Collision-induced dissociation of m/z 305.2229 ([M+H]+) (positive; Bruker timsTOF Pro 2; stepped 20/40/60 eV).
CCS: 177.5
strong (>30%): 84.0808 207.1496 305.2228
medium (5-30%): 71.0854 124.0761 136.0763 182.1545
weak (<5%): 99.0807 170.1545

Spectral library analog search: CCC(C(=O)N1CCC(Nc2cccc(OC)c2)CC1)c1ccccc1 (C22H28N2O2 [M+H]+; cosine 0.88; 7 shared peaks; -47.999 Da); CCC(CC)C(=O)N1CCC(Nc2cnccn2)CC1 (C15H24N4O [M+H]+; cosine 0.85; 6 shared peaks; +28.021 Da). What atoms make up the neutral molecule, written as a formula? C18H28N2O2. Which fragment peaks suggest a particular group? 84.0808 = tetrahydropyridinium (piperidine type). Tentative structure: CCC(CC)C(=O)N1CCC(Nc2cccc(OC)c2)CC1.
